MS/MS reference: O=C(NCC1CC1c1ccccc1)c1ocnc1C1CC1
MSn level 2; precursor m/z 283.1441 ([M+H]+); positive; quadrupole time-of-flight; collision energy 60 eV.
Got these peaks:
91.055 ... 999
115.056 ... 254
116.063 ... 199
128.063 ... 103
80.050 ... 68
129.070 ... 68
108.045 ... 42
127.055 ... 42
103.055 ... 40
81.034 ... 36
131.086 ... 26
CCS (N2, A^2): 163.5
